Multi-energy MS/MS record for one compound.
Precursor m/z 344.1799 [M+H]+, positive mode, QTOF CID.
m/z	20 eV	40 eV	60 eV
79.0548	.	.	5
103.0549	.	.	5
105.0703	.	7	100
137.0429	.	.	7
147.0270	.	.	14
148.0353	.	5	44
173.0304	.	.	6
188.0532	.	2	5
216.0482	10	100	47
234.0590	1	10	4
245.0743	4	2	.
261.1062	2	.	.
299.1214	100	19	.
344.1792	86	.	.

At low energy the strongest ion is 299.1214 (C17H19N2OS+), but at high energy 105.0703 (C8H9+) outgrows it.
{"fragments": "299.1214 C17H19N2OS+, 216.0482 C12H10NOS+, 105.0703 C8H9+", "formula": "C19H25N3OS", "smiles": "CN(C)C1CCCN(C(=O)c2csc(Cc3ccc(C)cc3)n2)C1", "name": "N,N-dimethyl-1-{2-[(4-methylphenyl)methyl]-1,3-thiazole-4-carbonyl}piperidin-3-amine"}
